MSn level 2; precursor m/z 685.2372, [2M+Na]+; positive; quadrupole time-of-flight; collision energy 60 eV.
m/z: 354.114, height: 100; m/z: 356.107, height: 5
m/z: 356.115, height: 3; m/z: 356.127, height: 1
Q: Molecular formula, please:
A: C18H21NO3S
Q: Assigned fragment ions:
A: 354.114 C18H21NNaO3S+
